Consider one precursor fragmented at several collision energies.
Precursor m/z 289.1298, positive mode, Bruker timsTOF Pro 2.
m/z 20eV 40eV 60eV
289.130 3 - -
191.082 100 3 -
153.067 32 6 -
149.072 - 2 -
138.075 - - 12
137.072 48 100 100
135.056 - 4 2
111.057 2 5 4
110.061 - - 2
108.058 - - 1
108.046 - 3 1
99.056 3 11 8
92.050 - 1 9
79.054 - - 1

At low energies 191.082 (C10H11N2O2+) dominates the spectrum; 137.072 (C7H9N2O+) does so at high energies.
1. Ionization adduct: [M+H]+
2. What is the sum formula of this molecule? C14H16N4O3
3. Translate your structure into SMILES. Cc1cc(NC(=O)CCn2nc3c(cc2=O)CCC3)no1
